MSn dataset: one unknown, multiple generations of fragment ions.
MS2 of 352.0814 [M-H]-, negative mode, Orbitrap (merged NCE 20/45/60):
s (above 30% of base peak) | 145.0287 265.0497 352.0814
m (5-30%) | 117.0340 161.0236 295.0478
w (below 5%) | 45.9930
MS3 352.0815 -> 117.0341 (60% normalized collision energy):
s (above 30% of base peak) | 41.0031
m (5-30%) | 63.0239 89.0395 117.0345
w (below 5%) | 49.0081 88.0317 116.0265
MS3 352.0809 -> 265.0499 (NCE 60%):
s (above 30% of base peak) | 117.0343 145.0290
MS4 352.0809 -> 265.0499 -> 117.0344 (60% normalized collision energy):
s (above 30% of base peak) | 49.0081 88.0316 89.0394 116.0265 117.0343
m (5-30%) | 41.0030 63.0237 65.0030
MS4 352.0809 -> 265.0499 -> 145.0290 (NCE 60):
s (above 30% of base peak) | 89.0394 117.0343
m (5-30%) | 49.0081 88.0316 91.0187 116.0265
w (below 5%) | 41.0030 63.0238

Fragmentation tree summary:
C19H14NO6- -(C11H9NO5)-> C8H5O-
C19H14NO6- -(C3H5NO2)-> C16H9O4- -(C8H4O3)-> C8H5O-
C19H14NO6- -(C3H5NO2)-> C16H9O4- -(C7H4O2)-> C9H5O2-
Q: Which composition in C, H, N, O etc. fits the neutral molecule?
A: C19H15NO6
Q: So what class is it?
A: Hydroxycoumarins
Q: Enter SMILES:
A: CC(=O)CC(c1ccc([N+](=O)[O-])cc1)c1c(O)c2ccccc2oc1=O
Q: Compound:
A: Acenocoumarol
